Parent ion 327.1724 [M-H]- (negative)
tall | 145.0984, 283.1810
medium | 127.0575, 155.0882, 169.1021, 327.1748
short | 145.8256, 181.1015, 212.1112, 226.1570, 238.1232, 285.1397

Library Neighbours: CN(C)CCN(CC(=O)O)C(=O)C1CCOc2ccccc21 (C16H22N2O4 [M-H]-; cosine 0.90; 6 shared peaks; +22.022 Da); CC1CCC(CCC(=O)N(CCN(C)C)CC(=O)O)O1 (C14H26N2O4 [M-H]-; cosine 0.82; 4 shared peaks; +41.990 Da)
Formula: C19H24N2O3
Fragments: 212.1112 C14H14NO-; 155.0882 C12H11-; 145.0984 C6H13N2O2-; 127.0575 C10H7-
Groups: carboxylic acid; amide; tertiary amine; benzene ring
Smiles: CC(C(=O)N(CCN(C)C)CC(=O)O)c1ccc2ccccc2c1
Instrument: Bruker timsTOF Pro 2
Collision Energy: stepped 20/40/60 eV
Ccs: 198.1
